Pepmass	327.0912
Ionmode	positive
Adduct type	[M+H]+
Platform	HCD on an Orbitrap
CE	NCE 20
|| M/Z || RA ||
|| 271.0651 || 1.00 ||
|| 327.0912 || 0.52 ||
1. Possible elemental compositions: C16H14N4O2S (+0.5 ppm), C11H17F3N4S2 (-2.3 ppm), C11H9F3N8O (-3.7 ppm), C13H12F2N4O4 (+3.9 ppm), C11H20ClF4O2P (+4.2 ppm); 40 CHNOPSFCl formulas within 5 ppm
2. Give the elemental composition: C16H14N4O2S
3. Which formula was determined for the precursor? C16H15N4O2S+
4. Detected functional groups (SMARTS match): amide, benzene ring, pyridine, thiazole
5. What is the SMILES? CCC(=O)Nc1nc2ccc(NC(=O)c3cccnc3)cc2s1
